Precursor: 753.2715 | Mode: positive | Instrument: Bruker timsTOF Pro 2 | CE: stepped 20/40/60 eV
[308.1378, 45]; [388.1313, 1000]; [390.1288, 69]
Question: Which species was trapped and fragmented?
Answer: [2M+Na]+
Question: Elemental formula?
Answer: C17H23N3O4S
Question: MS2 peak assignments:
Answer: 308.1378 C16H19N3NaO2+
Question: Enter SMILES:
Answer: CCn1c(=O)n(CC(=O)N2CCCC(S(C)(=O)=O)C2)c2ccccc21
